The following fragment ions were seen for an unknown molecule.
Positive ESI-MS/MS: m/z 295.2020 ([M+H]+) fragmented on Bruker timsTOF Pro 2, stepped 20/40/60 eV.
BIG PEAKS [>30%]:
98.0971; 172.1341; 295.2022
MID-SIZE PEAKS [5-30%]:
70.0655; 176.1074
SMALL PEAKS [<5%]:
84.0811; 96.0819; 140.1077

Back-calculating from [M+H]+, 295.2020 - 1.0073 yields a neutral mass of 294.1947 Da.
Accurate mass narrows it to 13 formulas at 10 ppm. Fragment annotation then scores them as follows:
C16H26N2O3 +1.3 ppm, 100%
C10H27N6O2P +4.8 ppm, 100%
C9H23FN8O2 +6.5 ppm, 100%
Fragment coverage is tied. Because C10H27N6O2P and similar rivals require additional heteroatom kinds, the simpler C16H26N2O3 is chosen (+1.3 ppm; RDBE 5).
Fragments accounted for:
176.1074 C11H14NO+, loss of C5H13NO2
172.1341 C9H18NO2+, loss of C7H9NO
98.0971 C6H12N+, loss of C10H15NO3
96.0819 C6H10N+, loss of C10H17NO3
70.0655 C4H8N+, loss of C12H19NO3
Substructures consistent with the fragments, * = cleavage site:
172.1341 *C1CCN(CC(O)COC)CC1
98.0971 *CN1CCC(*)CC1
96.0819 *CN1CCC(*)CC1
With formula C16H26N2O3, the structure that explains the spectrum is COCC(O)CN1CCC(Nc2cccc(OC)c2)CC1.
